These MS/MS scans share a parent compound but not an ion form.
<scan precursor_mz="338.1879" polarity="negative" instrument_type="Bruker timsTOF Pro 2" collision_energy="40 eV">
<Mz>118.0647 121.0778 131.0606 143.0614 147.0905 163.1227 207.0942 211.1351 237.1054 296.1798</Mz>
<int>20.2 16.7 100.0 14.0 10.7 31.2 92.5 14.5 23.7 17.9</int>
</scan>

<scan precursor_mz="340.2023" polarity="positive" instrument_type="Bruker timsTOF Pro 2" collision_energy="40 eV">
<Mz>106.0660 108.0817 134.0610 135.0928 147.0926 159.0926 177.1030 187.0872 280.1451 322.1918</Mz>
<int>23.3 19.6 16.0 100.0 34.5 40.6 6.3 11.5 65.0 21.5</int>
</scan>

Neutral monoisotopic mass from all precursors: 339.1952 from 338.1879 as [M-H]-, 339.1950 from 340.2023 as [M+H]+.
Empirical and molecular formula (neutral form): C20H25N3O2. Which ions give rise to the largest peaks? from the [M+H]+ precursor, 280.1451 C17H18N3O+, 159.0926 C10H11N2+, 147.0926 C9H11N2+, 135.0928 C8H11N2+, 106.0660 C7H8N+. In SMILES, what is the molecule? CC(=O)Nc1ccc(C)cc1NCC(=O)N(c1ccccc1)C(C)C.
